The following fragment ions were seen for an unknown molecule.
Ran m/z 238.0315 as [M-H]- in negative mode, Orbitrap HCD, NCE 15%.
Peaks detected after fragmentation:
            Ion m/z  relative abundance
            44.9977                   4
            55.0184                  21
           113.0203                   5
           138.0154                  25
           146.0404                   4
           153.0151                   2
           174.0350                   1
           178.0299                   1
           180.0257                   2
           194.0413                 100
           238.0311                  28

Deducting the [M-H]- adduct from the precursor gives 238.0315 + 1.0073 = 239.0388 Da.
11 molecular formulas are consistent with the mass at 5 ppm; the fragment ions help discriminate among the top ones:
C6H8ClF2N5O +1.0 ppm, 21%
C5H8F2N5O2P +1.7 ppm, 40%
C14H6FNO2 +2.2 ppm, 19%
C11H7F2NO3 -2.6 ppm, 100%
C6H13N3O3S2 -4.4 ppm, 80%
Alternative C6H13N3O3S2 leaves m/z 180.0257 unexplained; C11H7F2NO3 annotates it as C9H4F2NO-.
Preferred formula C11H7F2NO3 -- -2.6 ppm, RDBE 8, strongest fragment support.
Consistent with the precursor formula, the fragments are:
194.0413 C10H6F2NO-, loss of carbon dioxide (CO2)
146.0404 C9H5FN-, loss of C2HFO3
113.0203 C6H3F2-, loss of C5H3NO3
44.9977 CHO2-, loss of C10H5F2NO
Cleaved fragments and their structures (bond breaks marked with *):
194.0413 *Cc1coc(-c2ccc(F)c(F)c2)n1
113.0203 *c1ccc(F)c(F)c1
The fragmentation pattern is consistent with O=C(O)Cc1coc(-c2ccc(F)c(F)c2)n1, formula C11H7F2NO3.
